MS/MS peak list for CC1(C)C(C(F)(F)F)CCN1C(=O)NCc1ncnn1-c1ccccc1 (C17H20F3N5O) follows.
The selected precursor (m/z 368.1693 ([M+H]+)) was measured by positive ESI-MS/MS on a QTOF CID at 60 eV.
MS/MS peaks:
MEDIUM (5-30%): 77.039; 82.066; 83.074; 91.037; 104.050; 109.046; 111.061; 117.057; 128.088 | TALL (>30%): 131.061; 152.069; 158.072
